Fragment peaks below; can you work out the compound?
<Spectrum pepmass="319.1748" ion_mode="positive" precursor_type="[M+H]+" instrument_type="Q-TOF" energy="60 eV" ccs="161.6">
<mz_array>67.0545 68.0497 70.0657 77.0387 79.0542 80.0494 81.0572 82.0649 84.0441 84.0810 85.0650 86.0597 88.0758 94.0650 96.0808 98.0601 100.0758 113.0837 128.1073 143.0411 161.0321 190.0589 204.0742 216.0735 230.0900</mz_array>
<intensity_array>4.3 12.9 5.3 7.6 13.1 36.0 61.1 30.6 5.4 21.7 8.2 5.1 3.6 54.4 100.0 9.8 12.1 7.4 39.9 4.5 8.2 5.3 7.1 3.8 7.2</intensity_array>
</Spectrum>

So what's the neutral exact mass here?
318.1667
PRECURSOR_FORMULA:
C14H22F3N4O+
Key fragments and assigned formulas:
128.1073 C7H14NO+, 96.0808 C6H10N+, 94.0650 C6H8N+
Deduce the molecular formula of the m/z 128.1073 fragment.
C7H14NO+
Q: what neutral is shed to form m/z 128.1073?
C7H8F3N3
Neutral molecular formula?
C14H21F3N4O
What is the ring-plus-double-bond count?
5
Structural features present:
methoxy, tertiary amine, aniline nitrogen, pyrrolidine, pyrimidine, trifluoromethyl
Report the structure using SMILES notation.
COC1CC(CN(C)c2nc(C)cc(C(F)(F)F)n2)N(C)C1
